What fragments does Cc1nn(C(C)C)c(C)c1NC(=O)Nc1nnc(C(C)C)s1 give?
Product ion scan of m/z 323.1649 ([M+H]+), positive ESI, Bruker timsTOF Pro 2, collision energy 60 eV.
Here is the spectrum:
major [above 30% of base peak] | 95.0611,138.0670
moderate [5-30%] | 69.0456,110.0723,112.0878,121.0402,123.0435
minor [below 5%] | 75.0018,78.0347,83.0613,97.0403,111.0565,129.0359,144.0600
